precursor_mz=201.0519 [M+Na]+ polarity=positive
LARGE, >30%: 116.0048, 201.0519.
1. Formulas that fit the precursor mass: C8H12F2S (-0.6 ppm), C10H10O3 (-1.8 ppm), C5H11ClN4O (+3.0 ppm)
2. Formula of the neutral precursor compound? C10H10O3
3. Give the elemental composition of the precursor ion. C10H10NaO3+
4. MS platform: Orbitrap ID-X
5. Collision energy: NCE 15
